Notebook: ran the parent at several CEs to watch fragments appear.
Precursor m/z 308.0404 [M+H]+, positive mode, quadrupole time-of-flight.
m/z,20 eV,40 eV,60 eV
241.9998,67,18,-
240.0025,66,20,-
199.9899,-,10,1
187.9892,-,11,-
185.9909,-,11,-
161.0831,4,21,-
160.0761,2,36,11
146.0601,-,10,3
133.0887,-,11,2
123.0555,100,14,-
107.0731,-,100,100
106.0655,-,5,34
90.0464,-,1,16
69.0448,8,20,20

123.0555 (C6H7N2O+) rules the low-energy spectrum, and 107.0731 (C7H9N+) rules the high-energy one.
{"fragments": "240.0025 C10H11BrNO+; 185.9909 C7H9BrN+; 161.0831 C10H11NO+; 160.0761 C10H10NO+; 146.0601 C9H8NO+; 133.0887 C9H11N+; 123.0555 C6H7N2O+; 107.0731 C7H9N+", "formula": "C13H14BrN3O", "name": "N-(4-bromo-3-methylphenyl)-3-(1H-pyrazol-1-yl)propanamide", "smiles": "c1c(NC(=O)CCn2cccn2)ccc(Br)c1C"}
